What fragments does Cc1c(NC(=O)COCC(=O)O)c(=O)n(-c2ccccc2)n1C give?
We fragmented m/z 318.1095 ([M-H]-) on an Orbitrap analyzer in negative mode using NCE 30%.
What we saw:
DOMINANT (> 30 %): 72.992 [C2HO3-]	187.074	202.098 [C11H12N3O-]	92.050	230.092 [C12H12N3O2-]	75.008 [C2H3O3-]	71.013 [C3H3O2-]	318.108 [C15H16N3O5-]	229.085	214.061 [C11H8N3O2-]
INTERMEDIATE (5–30 %): 115.003 [C4H3O4-]	111.056 [C5H7N2O-]
